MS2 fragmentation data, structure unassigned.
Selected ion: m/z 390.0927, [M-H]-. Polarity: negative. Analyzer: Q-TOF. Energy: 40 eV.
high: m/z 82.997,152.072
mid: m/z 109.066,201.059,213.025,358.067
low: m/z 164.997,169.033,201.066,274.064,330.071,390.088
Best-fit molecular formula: C20H22ClNO3S. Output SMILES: COC(=O)C1CCCC(C(=O)NC(c2ccc(Cl)cc2)c2cccs2)C1. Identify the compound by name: methyl 3-{[(4-chlorophenyl)(thiophen-2-yl)methyl]carbamoyl}cyclohexane-1-carboxylate.
